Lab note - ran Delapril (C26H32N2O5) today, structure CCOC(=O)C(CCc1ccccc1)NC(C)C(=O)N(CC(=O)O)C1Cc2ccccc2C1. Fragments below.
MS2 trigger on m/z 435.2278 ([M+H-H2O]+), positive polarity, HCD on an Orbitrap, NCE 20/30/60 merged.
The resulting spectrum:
ion 56.0494: 3 | ion 91.0540: 35 | ion 115.0541: 6 | ion 117.0696: 100 | ion 129.0656: 12 | ion 245.1287: 62 | ion 361.1916: 3 | ion 389.1874: 4
